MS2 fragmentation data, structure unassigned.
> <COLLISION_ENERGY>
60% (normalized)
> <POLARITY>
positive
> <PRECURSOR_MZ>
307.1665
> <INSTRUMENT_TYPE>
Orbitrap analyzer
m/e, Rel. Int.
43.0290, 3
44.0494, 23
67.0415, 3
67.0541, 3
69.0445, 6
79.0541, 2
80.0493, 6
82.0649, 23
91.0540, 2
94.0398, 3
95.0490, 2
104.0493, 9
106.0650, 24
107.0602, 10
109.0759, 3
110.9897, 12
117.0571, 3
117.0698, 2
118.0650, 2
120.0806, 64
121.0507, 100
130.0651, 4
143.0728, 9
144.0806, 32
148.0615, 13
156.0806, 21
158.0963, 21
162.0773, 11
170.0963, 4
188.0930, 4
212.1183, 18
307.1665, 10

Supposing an [M+H]+ ion, M works out to 307.1665 - 1.0073 = 306.1592 Da.
Got 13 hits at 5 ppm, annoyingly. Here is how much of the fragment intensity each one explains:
C17H18N6 -0.2 ppm, 97%
C9H22N8O2S +1.9 ppm, 43%
C14H19FN6O -4.0 ppm, 97%
C16H22N2O4 +4.1 ppm, 64%
C14H24F2N2OS +4.8 ppm, 42%
Fragment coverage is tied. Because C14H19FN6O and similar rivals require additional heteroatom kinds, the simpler C17H18N6 is chosen (-0.2 ppm; RDBE 12).
Diagnostic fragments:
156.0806 C11H10N+, loss of C6H9N5
144.0806 C10H10N+, loss of C7H9N5
121.0507 C5H5N4+, loss of C12H14N2
120.0806 C8H10N+, loss of C9H9N5
106.0650 C7H8N+, loss of C10H11N5
82.0649 C5H8N+, loss of C12H11N5
44.0494 C2H6N+, loss of C15H13N5
Fragment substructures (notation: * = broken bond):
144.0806 *C1CN(c2ccccc2)CC1*
121.0507 *c1ccc2nncn2n1
120.0806 *CN(C*)c1ccccc1
Assigned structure c1ccc(N2CC3CN(c4ccc5nncn5n4)CC3C2)cc1; molecular formula C17H18N6.
